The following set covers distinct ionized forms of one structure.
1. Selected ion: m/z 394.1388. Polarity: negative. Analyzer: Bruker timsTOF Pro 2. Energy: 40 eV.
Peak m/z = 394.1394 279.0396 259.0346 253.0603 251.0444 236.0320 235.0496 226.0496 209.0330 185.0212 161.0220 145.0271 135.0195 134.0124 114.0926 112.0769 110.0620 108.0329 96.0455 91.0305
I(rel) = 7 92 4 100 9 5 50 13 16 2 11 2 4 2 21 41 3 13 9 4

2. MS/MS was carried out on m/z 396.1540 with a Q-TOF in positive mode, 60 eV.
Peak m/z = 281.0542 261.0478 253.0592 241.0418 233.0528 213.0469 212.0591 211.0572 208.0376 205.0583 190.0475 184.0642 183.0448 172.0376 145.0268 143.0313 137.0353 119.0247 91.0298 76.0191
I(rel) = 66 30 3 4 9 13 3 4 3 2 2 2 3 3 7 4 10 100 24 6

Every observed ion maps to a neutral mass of 395.1461 from 394.1388 as [M-H]-, 395.1467 from 396.1540 as [M+H]+.
Formula	C19H20F3N3O3
Fragments	from the [M+H]+ precursor, 281.0542 C13H8F3N2O2+, 208.0376 C11H5F3N+, 145.0268 C7H4F3+
Smiles	CN(CC1CC(O)C1)C(=O)Nc1ccc(Oc2ccc(C(F)(F)F)cc2)nc1
